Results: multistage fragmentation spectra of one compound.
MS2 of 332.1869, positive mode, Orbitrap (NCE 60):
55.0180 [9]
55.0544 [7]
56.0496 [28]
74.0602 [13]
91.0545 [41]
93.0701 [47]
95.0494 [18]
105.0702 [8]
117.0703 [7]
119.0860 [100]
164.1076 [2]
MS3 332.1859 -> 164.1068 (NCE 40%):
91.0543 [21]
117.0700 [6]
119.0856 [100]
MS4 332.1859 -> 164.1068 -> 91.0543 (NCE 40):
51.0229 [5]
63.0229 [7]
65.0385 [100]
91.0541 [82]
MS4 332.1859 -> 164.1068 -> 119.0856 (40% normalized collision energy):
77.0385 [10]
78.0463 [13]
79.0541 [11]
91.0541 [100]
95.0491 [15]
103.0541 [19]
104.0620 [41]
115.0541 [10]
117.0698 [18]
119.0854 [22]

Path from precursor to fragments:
C19H26NO4+ -(C9H12O3)-> C10H14NO+ -(C3H7NO)-> C7H7+
C19H26NO4+ -(C9H12O3)-> C10H14NO+ -(CH3NO)-> C9H11+
- PRECURSOR_TYPE: [M+H]+
- Assigned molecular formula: C19H25NO4
- Give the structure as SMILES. CCc1ccccc1CC(=O)NC1CCOC2(C1)CC(C(=O)O)C2
